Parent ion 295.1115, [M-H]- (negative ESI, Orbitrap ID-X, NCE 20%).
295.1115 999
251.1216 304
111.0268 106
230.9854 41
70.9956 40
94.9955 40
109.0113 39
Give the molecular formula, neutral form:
C14H20N2O3S
Compute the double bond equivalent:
6
Q: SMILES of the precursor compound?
CCc1ccc(C(=O)N2CCCN(CC(=O)O)CC2)s1
